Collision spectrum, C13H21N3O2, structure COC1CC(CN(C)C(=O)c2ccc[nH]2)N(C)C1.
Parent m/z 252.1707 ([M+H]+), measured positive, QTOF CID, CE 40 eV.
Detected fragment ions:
small, ≤ 5 %: 82.0663	80.0506	84.0821	100.0768	85.0663	79.0555 | medium, 5–30 %: 94.0299	94.0664	81.0586 | large, > 30 %: 128.1077	96.0820
CCS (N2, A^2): 153.6
